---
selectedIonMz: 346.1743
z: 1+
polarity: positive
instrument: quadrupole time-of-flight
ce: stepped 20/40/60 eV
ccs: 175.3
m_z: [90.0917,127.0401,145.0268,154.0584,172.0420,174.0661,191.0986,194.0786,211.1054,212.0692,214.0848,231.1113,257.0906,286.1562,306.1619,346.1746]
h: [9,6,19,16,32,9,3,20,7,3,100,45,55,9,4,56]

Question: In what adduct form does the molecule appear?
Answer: [M+H]+
Question: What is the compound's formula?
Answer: C16H22F3N3O2
Question: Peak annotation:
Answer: 306.1619 C16H21FN3O2+, 286.1562 C16H20N3O2+, 257.0906 C12H12F3N2O+, 231.1113 C11H14F3N2+, 214.0848 C11H11F3N+, 212.0692 C11H9F3N+, 145.0268 C7H4F3+, 90.0917 C4H12NO+
Question: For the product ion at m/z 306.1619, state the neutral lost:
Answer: F2H2
Question: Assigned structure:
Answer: CCC(CO)NC(=O)NC1CCN(c2ccccc2C(F)(F)F)C1
